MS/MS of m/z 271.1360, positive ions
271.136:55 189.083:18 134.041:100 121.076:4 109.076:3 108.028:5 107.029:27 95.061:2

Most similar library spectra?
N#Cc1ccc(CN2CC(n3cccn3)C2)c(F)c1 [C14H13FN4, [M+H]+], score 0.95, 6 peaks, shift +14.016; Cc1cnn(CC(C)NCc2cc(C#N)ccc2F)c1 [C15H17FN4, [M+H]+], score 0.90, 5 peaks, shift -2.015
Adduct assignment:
[M+H]+
Possible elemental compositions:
C15H15FN4 (+2.4 ppm), C14H19FO4 (+7.4 ppm), C10H21F2N2O2P (-7.9 ppm), C11H24Cl2N2O (+8.0 ppm), C10H24ClN2O2P (+8.6 ppm); 19 CHNOPSFCl formulas within 10 ppm
Composition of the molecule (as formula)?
C15H15FN4
What's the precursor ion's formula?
C15H16FN4+
Assigned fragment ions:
189.083 C11H10FN2+, 134.041 C8H5FN+, 107.029 C7H4F+
What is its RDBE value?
10
Identify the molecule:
3-fluoro-4-{[3-(4-methyl-1H-pyrazol-1-yl)azetidin-1-yl]methyl}benzonitrile
Propose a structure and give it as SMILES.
Cc1cnn(C2CN(Cc3ccc(C#N)cc3F)C2)c1
Which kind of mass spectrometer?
Bruker timsTOF Pro 2
Energy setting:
stepped 20/40/60 eV
CCS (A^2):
166.7
